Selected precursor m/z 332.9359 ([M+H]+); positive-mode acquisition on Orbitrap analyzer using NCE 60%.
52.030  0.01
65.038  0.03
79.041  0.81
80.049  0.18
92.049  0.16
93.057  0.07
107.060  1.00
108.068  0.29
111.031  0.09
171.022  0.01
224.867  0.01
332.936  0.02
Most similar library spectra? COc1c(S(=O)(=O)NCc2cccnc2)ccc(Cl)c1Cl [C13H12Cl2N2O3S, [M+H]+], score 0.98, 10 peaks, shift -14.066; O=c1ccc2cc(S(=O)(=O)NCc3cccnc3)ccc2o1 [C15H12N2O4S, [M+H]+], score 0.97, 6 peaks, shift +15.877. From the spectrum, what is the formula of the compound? C10H9BrN2O2S2. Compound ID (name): 5-bromo-N-(3-pyridinylmethyl)-2-thiophenesulfonamide. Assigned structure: O=S(=O)(NCc1cccnc1)c1ccc(Br)s1.
